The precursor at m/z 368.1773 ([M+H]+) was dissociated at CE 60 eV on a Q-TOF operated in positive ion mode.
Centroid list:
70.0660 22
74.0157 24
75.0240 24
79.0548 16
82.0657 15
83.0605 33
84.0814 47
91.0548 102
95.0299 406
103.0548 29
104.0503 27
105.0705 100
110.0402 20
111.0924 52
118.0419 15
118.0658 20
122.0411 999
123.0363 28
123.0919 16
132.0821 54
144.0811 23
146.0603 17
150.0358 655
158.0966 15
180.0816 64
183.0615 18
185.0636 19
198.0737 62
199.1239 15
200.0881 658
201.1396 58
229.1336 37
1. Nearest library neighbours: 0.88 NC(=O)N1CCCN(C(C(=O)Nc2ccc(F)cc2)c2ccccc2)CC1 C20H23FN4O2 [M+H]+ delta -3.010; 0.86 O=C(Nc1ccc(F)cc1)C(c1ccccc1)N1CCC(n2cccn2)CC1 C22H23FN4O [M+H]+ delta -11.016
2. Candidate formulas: C14H22FN9S (-0.7 ppm), C21H22FN3O2 (+1.1 ppm), C18H23F6N (-9.4 ppm), C20H30ClNOS (-9.9 ppm); 61 CHNOPSFCl formulas within 10 ppm
3. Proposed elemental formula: C21H22FN3O2
4. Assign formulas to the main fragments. 200.0881 C13H11FN+, 150.0358 C8H5FNO+, 122.0411 C7H5FN+
5. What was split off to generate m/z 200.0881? C8H12N2O2
6. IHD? 12
7. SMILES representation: O=C(Nc1ccc(F)cc1)C(c1ccccc1)N1CCN(C2CC2)C(=O)C1
